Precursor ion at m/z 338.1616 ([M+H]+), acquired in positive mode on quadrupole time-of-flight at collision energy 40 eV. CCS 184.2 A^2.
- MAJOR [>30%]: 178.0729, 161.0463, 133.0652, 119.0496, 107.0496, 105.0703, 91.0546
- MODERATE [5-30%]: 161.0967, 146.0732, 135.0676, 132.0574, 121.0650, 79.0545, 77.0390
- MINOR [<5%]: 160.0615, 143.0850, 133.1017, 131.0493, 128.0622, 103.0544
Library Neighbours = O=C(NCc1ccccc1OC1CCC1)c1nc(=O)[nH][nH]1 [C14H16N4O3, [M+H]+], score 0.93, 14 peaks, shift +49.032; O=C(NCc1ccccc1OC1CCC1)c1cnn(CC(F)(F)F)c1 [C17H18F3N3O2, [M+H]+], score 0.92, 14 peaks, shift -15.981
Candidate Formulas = C15H28FNO2S2 (-0.7 ppm), C18H19N5O2 (+1.3 ppm), C16H24N3O3P (-3.6 ppm), C13H19F4N5O (+5.2 ppm); 38 CHNOPSFCl formulas within 10 ppm
Formula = C18H19N5O2
Fragments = 178.0729 C7H8N5O+; 161.0463 C7H5N4O+; 107.0496 C7H7O+
Smiles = Cc1ccnc2nc(C(=O)NCc3ccccc3OC3CCC3)nn12
Name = N-[(2-cyclobutoxyphenyl)methyl]-7-methyl-[1,2,4]triazolo[1,5-a]pyrimidine-2-carboxamide
